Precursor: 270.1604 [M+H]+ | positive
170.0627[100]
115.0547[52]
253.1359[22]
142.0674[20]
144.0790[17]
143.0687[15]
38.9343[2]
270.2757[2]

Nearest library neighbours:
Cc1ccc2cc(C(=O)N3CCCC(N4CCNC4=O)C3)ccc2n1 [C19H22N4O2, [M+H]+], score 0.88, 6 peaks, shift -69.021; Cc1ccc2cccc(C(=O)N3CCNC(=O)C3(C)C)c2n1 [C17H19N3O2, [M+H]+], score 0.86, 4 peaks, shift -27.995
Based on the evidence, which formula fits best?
C16H19N3O
Can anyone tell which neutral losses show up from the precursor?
H3N (ammonia) to 253.1359
Give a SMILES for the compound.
Cc1ccc2cc(C(=O)NCC3(CN)CC3)ccc2n1
Instrument:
Bruker timsTOF Pro 2
Collision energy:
stepped 20/40/60 eV
Collision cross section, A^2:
242.4
